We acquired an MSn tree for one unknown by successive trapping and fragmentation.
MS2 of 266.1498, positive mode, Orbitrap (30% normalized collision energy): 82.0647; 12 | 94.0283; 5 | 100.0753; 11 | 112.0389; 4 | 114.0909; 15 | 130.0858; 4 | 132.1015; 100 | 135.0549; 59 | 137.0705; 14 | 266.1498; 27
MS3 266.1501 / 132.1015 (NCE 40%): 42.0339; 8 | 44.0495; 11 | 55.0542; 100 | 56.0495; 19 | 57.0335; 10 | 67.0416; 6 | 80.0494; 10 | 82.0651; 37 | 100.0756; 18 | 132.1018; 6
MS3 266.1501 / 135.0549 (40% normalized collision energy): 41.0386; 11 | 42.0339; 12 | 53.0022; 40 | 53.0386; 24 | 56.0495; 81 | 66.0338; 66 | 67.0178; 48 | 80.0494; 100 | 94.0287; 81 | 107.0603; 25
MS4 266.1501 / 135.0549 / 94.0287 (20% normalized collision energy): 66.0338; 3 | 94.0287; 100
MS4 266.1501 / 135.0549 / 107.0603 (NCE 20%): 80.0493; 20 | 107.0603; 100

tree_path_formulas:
C13H20N3O3+, minus C7H6N2O gives C6H14NO2+
C13H20N3O3+, minus C6H13NO2 gives C7H7N2O+, minus C2H3N gives C5H4NO+
C13H20N3O3+, minus C6H13NO2 gives C7H7N2O+, minus CO gives C6H7N2+
{"adduct": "[M+H]+", "formula": "C13H19N3O3", "smiles": "COC1CC(CO)N(C(=O)c2cnc(C)nc2C)C1"}
